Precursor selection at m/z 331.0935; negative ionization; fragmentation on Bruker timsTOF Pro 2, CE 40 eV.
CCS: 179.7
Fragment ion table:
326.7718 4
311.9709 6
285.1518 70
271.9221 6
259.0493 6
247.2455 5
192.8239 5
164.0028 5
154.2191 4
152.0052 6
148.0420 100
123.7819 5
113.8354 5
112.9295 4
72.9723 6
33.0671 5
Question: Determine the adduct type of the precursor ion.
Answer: [M-H]-
Question: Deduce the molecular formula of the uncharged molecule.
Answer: C14H18F2N2O3S
Question: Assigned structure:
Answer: C(CS(=O)(=O)NCC1CCC1)NC(=O)c1ccc(F)cc1F
